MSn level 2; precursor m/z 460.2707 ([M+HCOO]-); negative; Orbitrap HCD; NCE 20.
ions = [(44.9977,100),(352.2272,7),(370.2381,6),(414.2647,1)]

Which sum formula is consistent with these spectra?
C25H37NO4
Structure, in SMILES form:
CCNC(=O)CCCC=CCC1C(O)CC(O)C1C=CC(O)CCc1ccccc1
Chemical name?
Bimatoprost
